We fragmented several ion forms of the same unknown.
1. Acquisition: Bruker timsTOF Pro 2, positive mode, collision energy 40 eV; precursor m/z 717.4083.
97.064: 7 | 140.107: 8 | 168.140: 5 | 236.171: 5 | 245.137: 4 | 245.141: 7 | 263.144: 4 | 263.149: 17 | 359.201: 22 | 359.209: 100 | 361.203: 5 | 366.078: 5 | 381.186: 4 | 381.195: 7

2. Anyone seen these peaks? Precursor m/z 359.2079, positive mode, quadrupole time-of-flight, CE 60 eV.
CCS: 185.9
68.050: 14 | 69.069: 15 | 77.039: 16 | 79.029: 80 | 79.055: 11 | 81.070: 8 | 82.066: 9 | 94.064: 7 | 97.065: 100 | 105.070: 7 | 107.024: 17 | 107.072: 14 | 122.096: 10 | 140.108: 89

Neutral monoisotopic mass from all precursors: 358.2005 from 717.4083 as [2M+H]+, 358.2006 from 359.2079 as [M+H]+.
Formula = C19H26N4O3
Fragments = from the [2M+H]+ precursor, 359.209 C19H27N4O3+; 245.141 C13H17N4O+; 168.140 C10H18NO+; 140.107 C8H14NO+; 97.064 C6H9O+
Smiles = CC1(C)CN(C(=O)C2CC2(C)C)CC2(CN(C(=O)c3cnccn3)C2)O1
